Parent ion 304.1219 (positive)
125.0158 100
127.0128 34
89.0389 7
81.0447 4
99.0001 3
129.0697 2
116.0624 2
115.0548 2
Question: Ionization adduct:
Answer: [M+H]+
Question: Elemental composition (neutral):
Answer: C16H18ClN3O
Question: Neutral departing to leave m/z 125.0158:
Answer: C9H13N3O
Question: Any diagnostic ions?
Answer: 125.0158 = chlorobenzyl
Question: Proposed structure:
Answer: O=C(NCc1cc[nH]n1)C1(c2ccc(Cl)cc2)CCCC1
Question: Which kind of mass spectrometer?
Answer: Bruker timsTOF Pro 2
Question: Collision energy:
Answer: 60 eV
Question: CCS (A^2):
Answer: 174.1
